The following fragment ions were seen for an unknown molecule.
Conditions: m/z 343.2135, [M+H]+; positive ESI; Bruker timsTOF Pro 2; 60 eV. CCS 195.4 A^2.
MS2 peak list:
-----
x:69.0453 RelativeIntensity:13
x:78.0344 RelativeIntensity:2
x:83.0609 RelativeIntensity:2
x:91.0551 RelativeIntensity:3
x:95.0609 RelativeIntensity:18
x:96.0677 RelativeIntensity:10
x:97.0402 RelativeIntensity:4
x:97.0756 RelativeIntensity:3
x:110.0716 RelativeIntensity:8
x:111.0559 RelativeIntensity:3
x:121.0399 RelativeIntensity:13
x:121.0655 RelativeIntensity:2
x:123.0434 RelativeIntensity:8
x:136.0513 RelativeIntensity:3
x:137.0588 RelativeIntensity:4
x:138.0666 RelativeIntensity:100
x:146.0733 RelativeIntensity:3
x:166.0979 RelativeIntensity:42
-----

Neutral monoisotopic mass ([M+H]+): 343.2135 - 1.0073 = 342.2062 Da
Formula: C19H26N4O2, +1.9 ppm, RDBE 9 (one of 35 candidates at 10 ppm).
Explained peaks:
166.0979 C8H12N3O+, loss of C11H15NO
138.0666 C6H8N3O+, loss of C13H19NO
121.0399 C6H5N2O+, loss of C13H22N2O
95.0609 C5H7N2+, loss of C14H20N2O2
69.0453 C3H5N2+, loss of C16H22N2O2
The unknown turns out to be N-(1-ethyl-3,5-dimethyl-1H-pyrazol-4-yl)-3-(4-methoxyphenyl)pyrrolidine-1-carboxamide; its formula is C19H26N4O2 and its SMILES is CCn1nc(C)c(NC(=O)N2CCC(c3ccc(OC)cc3)C2)c1C.
